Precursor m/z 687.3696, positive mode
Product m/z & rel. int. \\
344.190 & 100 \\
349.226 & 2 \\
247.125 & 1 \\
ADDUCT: [2M+H]+
NEUTRAL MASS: 343.1808
FORMULA: C18H22FN5O
INSTRUMENT: Bruker timsTOF Pro 2
COLLISION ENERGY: 20 eV
CCS: 266.6
